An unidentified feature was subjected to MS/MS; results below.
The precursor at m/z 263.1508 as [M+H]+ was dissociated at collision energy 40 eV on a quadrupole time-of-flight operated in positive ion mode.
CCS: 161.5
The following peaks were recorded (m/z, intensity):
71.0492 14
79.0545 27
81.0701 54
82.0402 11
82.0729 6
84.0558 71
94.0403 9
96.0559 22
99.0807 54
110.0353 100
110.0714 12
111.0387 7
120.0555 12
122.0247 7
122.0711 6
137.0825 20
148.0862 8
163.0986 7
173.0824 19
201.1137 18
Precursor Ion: C13H19N4O2+
Formula: C13H18N4O2
Rdbe: 7
Smiles: CC1OCCCC1C(=O)Nc1ccn(CCC#N)n1
